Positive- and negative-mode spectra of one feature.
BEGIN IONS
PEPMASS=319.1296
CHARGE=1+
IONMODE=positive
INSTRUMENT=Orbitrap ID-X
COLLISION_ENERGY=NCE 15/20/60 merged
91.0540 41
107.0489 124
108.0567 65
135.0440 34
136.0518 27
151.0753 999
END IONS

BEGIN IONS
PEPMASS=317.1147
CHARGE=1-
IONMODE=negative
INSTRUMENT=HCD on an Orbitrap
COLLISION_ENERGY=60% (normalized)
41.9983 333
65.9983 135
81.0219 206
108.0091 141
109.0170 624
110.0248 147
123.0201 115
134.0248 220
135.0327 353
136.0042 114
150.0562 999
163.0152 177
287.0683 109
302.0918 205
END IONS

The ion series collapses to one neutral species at 318.1223 from 319.1296 as [M+H]+; 318.1220 from 317.1147 as [M-H]-.
Formula	C16H18N2O5
Fragments	from the [M-H]- precursor, 150.0562 C8H8NO2-, 135.0327 C7H5NO2-, 134.0248 C7H4NO2-, 109.0170 C5H3NO2-, 41.9983 CNO-
Smiles	COc1ccc(CNC(=O)c2cc(=O)c(OC)c[nH]2)cc1OC
